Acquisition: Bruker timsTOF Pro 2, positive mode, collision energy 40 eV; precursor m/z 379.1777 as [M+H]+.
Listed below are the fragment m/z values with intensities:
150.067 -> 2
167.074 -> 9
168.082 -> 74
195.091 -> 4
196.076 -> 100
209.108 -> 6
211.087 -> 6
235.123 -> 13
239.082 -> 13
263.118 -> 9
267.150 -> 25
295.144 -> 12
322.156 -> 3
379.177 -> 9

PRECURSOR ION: C21H23N4O3+
FORMULA: C21H22N4O3
RDBE: 13
SMILES: COC1CC(c2nnc(C)o2)N(C(=O)c2cc(C3CC3)nc3ccccc23)C1
